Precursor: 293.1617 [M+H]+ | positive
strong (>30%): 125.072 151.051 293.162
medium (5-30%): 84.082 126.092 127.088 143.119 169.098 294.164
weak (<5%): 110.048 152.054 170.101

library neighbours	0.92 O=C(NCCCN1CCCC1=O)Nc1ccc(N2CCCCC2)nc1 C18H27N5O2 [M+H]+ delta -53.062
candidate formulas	C14H20N4O3 (+3.0 ppm), C14H28O2S2 (+4.6 ppm), C8H21N8O2P (+6.6 ppm), C11H24N4O3S (-8.5 ppm), C14H23ClF2N2 (+9.0 ppm); 15 CHNOPSFCl formulas within 10 ppm
formula	C14H20N4O3
smiles	COc1ccc(NC(=O)NC2CCN(C(C)=O)CC2)cn1
instrument	Bruker timsTOF Pro 2
collision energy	20 eV
ccs	170.4
